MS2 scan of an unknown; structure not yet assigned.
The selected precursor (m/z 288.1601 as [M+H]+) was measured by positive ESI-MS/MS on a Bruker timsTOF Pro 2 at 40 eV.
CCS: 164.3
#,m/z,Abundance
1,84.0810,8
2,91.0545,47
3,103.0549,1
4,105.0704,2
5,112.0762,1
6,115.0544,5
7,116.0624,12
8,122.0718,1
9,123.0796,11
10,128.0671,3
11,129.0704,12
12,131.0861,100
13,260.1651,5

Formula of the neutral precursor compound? C17H21NO3
What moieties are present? carboxylic acid, amide, benzene ring, pyrrolidine
Tentative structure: OC(=O)C1(C)CCN(C(=O)C2(c3ccccc3C)CC2)C1
